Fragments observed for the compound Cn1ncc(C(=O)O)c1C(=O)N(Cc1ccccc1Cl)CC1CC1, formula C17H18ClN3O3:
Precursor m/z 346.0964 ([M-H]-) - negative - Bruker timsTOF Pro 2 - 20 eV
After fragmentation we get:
intense: 247.052, 302.108 [C16H17ClN3O-]. moderate: 125.017 [C7H6Cl-], 220.055 [C12H11ClNO-], 346.096 [C17H17ClN3O3-]. faint: 81.047 [C4H5N2-], 190.099 [C10H12N3O-].
